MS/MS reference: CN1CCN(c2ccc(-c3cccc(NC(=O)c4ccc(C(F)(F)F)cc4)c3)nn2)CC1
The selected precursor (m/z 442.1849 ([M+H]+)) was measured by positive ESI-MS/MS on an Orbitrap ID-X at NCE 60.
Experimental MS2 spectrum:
[m=56.049;h=0.07|m=58.065;h=0.06|m=70.065;h=0.07|m=82.065;h=0.05|m=84.080;h=0.14|m=95.060;h=0.03|m=97.076;h=0.19|m=98.084;h=0.05|m=109.076;h=0.03|m=121.076;h=0.05|m=150.102;h=0.24|m=173.021;h=0.33|m=185.094;h=0.07|m=196.087;h=0.04|m=212.106;h=0.23|m=214.097;h=0.08|m=238.121;h=0.06|m=317.089;h=0.05|m=385.127;h=1.00|m=411.142;h=0.24]
